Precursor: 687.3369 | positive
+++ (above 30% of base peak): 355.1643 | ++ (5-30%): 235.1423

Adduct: [2M+Na]+
Formula: C18H24N2O4
Fragments: 235.1423 C11H20N2NaO2+
Name: 2-[2-(2,2-dimethylmorpholine-4-carbonyl)pyrrolidine-1-carbonyl]phenol
Smiles: CC1(C)CN(C(=O)C2CCCN2C(=O)c2ccccc2O)CCO1
Instrument: Bruker timsTOF Pro 2
Collision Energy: 40 eV
Ccs: 250.6
